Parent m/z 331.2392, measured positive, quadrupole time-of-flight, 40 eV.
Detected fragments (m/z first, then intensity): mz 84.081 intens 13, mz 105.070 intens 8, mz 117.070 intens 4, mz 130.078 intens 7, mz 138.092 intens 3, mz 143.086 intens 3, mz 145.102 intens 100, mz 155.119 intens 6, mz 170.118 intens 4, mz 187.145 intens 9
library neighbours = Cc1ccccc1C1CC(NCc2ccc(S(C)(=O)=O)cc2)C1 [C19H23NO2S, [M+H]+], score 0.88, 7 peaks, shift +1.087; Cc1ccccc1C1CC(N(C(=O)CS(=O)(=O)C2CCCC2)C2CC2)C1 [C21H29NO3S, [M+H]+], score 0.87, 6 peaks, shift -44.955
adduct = [M+H]+
neutral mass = 330.2307
formula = C20H30N2O2
smiles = COCCC(=O)N1CCC(NC2c3cc(C)ccc3CC2C)CC1
